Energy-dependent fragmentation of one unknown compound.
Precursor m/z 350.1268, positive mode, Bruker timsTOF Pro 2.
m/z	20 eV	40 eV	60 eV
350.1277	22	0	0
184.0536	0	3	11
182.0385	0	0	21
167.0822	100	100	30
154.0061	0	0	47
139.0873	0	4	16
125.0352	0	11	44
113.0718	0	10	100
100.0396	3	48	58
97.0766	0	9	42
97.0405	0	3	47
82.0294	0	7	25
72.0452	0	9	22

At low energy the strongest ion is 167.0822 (C8H11N2O2+), but at high energy 113.0718 (C5H9N2O+) outgrows it.
Adduct: [M+H]+
Formula: C17H20ClN3O3
Smiles: CC(C)c1nnc(CCC(=O)N2CC(C)Oc3c(Cl)cccc32)o1
